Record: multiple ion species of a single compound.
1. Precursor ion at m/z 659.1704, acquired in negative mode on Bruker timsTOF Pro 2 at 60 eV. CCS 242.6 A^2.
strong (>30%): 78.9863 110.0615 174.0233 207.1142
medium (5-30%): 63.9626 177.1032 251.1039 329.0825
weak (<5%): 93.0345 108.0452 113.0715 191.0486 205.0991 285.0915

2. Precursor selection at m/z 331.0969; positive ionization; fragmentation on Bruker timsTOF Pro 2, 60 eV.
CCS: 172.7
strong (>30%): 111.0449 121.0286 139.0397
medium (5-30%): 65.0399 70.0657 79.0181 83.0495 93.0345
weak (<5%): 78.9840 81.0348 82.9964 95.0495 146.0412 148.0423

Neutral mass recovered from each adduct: 330.0888 from 659.1704 as [2M-H]-, 330.0896 from 331.0969 as [M+H]+.
formula: C13H18N2O6S
fragments: from the [2M-H]- precursor, 251.1039 C12H15N2O4-; 207.1142 C11H15N2O2-; 174.0233 C6H8NO3S-; 110.0615 C6H8NO-; 78.9863 CH3O2S-
smiles: N(Cc1cc(C(=O)O)c(C)o1)C(=O)C1CCCN1S(C)(=O)=O
